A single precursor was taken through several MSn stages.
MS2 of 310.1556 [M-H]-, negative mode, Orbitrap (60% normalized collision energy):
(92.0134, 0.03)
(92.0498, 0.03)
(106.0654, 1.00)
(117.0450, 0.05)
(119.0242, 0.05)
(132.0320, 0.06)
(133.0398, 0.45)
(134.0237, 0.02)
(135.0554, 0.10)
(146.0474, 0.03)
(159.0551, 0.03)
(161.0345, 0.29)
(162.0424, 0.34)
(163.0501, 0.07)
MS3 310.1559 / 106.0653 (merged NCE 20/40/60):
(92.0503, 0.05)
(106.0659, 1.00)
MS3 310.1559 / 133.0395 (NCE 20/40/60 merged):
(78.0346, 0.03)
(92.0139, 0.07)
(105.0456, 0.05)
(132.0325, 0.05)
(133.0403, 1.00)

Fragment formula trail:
C18H20N3O2-, minus C11H12N2O2 gives C7H8N-
- Identify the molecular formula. C18H21N3O2
- Top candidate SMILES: CN(CCCNc1cccc2c1NC(=O)CO2)c1ccccc1
